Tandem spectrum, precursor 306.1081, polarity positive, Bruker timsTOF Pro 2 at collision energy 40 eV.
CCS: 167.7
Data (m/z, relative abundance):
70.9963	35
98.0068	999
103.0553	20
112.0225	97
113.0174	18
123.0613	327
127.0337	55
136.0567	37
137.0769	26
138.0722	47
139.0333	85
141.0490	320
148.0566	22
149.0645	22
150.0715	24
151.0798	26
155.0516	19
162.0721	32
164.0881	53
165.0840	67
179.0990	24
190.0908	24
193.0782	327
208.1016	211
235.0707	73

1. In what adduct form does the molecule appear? [M+H]+
2. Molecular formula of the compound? C15H16FN3OS
3. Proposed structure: Cc1cc(F)ccc1C1C(=O)NCCN1Cc1cscn1
